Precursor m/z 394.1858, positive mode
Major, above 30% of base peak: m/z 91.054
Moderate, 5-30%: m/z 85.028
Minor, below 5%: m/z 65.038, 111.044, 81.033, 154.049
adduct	[M+H]+
formula	C20H27NO7
diagnostic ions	91.054 = benzyl/tropylium
smiles	CCOC(=O)COC1CC(NC(=O)OCc2ccccc2)C2OC(C)(C)OC12
instrument	Orbitrap ID-X
collision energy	NCE 60%
